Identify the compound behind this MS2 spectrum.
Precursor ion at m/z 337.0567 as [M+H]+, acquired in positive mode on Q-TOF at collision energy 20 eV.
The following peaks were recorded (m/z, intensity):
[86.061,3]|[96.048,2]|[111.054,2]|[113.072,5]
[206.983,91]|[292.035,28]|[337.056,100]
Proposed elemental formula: C13H12ClF3N2O3. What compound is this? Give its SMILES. NC(=O)C1(O)CCN(C(=O)c2ccc(Cl)c(C(F)(F)F)c2)C1.
